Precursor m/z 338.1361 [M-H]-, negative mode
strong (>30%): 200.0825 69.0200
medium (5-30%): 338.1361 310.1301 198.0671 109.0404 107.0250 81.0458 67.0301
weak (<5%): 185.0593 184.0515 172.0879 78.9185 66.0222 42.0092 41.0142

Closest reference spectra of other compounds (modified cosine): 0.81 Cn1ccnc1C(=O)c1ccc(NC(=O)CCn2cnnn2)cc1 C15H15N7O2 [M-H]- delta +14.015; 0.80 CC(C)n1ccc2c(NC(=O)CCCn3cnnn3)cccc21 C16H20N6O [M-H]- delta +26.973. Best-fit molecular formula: C16H17N7O2. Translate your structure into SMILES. Cn1ccnc1C(=O)c1cccc(NC(=O)CCCn2cnnn2)c1. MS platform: Orbitrap ID-X, MSn scans merged into one pseudo-MS2. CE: stepped or merged NCE 15/20/40/60.
